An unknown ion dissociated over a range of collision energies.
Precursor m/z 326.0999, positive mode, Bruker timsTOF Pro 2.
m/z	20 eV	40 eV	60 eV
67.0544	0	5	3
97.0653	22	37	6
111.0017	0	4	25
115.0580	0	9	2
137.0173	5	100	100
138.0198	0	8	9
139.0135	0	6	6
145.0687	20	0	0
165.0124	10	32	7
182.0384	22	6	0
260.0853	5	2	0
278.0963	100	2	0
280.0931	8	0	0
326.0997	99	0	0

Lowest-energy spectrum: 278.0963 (C13H16N3O2S+) on top. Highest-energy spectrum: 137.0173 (C6H5N2S+) on top.
{"adduct": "[M+H]+", "fragments": "278.0963 C13H16N3O2S+, 182.0384 C7H8N3OS+, 165.0124 C7H5N2OS+, 145.0687 C7H13OS+, 137.0173 C6H5N2S+, 97.0653 C6H9O+", "formula": "C14H19N3O2S2", "smiles": "CSC1(CNC(=O)Cc2cn3ccsc3n2)CCOCC1"}
